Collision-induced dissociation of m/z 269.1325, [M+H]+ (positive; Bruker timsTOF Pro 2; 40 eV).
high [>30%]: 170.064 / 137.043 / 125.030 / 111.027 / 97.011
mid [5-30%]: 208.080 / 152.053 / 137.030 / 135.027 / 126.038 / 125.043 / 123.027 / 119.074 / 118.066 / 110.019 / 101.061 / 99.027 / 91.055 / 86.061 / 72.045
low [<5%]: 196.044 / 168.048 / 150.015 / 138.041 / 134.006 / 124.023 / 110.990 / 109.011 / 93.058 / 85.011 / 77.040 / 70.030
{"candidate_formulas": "C13H20N2O2S (+2.5 ppm), C12H25ClO2S (-4.3 ppm), C11H22FO4P (+4.7 ppm); 18 CHNOPSFCl formulas within 10 ppm", "formula": "C13H20N2O2S", "fragments": "170.064 C8H12NOS+, 125.030 C6H7NS+, 97.011 C5H5S+", "smiles": "C(C)(C(=O)N1CCOC(c2cccs2)C1)C(C)N"}
